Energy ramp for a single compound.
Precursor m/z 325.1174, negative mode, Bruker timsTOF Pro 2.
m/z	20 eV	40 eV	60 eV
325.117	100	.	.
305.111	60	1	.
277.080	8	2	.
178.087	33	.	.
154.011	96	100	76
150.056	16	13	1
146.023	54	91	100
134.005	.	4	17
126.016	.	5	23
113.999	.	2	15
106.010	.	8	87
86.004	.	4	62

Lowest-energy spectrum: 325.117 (C16H16F3N2O2-) on top. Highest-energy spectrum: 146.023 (C6H3F3N-) on top.
{"adduct": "[M-H]-", "fragments": "305.111 C16H15F2N2O2-; 178.087 C10H12NO2-; 154.011 C7H2F2NO-; 150.056 C8H8NO2-; 146.023 C6H3F3N-; 126.016 C6H2F2N-", "formula": "C16H17F3N2O2", "smiles": "C=CCC1(C(=O)NCC(=O)Nc2ccc(F)c(F)c2F)CCC1", "name": "2-{[1-(prop-2-en-1-yl)cyclobutyl]formamido}-N-(2,3,4-trifluorophenyl)acetamide"}
